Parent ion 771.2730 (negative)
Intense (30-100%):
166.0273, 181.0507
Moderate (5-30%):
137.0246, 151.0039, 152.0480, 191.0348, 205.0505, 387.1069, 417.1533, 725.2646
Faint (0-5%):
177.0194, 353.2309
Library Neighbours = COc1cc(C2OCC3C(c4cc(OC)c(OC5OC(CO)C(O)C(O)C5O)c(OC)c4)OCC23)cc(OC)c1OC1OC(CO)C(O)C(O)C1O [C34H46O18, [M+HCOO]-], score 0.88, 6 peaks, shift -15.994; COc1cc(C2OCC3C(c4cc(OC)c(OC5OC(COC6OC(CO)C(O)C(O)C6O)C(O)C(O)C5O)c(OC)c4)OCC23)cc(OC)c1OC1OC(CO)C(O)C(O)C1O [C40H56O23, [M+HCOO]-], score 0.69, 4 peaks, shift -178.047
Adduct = [M+HCOO]-
Formula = C34H46O17
Fragments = 387.1069 C20H19O8-, 181.0507 C9H9O4-, 166.0273 C8H6O4-
Class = Lignans, neolignans and related compounds > Lignan glycosides
Smiles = COc1cc(C2OCC3C(c4cc(OC)c(OC5OC(CO)C(O)C(O)C5OC5OC(C)C(O)C(O)C5O)c(OC)c4)OCC23)cc(OC)c1O
Instrument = Orbitrap ID-X
Collision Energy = NCE 15/20/60 merged
